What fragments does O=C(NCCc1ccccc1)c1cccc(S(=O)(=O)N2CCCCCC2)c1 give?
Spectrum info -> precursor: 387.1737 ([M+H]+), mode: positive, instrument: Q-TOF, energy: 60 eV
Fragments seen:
strong (>30%): 105.0704 105.0339 77.0386 79.0544
medium (5-30%): 103.0546 121.0288 98.0967 190.1227 104.0259 93.0337 70.0651 120.0209 168.9960 162.1280
weak (<5%): 92.0260 65.0386
Ion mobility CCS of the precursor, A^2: 195.7
